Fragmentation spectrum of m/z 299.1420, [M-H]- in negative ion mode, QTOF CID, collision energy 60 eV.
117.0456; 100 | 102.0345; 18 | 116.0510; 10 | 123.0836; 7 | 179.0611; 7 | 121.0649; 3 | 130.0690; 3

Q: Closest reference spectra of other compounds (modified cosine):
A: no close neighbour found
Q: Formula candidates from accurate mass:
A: C16H25ClO3 (+0.2 ppm), C11H22F2N2O5 (-1.3 ppm), C17H20N2O3 (+6.3 ppm), C9H24N4O5S (+8.4 ppm), C11H21N6O2P (+9.7 ppm); 32 CHNOPSFCl formulas within 10 ppm
Q: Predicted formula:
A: C17H20N2O3
Q: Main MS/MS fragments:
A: 123.0836 C8H11O-; 116.0510 C8H6N-
Q: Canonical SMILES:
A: N#Cc1ccc(N2CCC(C3CCC(C(=O)O)O3)CC2)cc1
